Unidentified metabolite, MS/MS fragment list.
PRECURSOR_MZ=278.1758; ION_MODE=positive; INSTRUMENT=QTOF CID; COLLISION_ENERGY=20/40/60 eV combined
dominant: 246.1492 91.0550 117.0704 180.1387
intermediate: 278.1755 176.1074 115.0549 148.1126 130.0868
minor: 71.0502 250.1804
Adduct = [M+H]+
Neutral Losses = CH4O (methanol) to 246.1492
Formula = C16H23NO3
Groups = amide, methoxy, benzene ring
Smiles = COCC(Cc1ccccc1)N(C)C(=O)C1CCCO1
Name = (2S)-N-(1-methoxy-3-phenylpropan-2-yl)-N-methyloxolane-2-carboxamide
